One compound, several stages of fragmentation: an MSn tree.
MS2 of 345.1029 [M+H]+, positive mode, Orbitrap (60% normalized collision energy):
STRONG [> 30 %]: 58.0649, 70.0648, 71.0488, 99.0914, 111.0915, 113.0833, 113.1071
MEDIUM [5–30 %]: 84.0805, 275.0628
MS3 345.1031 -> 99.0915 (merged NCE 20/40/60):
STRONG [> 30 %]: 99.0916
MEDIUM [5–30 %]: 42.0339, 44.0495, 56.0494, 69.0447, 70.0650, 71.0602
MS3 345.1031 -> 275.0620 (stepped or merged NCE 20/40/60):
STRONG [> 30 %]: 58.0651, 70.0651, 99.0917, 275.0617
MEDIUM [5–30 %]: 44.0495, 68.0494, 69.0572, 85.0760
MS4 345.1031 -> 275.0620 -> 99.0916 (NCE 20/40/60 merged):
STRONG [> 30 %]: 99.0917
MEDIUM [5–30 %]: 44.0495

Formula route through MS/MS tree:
C15H22ClN2O3S+ -(C10H11ClO3S)-> C5H11N2+
C15H22ClN2O3S+ -(C4H6O)-> C11H16ClN2O2S+ -(C6H5ClO2S)-> C5H11N2+
1. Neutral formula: C15H21ClN2O3S
2. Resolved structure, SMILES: O=S(=O)(c1cccc(Cl)c1)N1CCCN(C2CCOC2)CC1
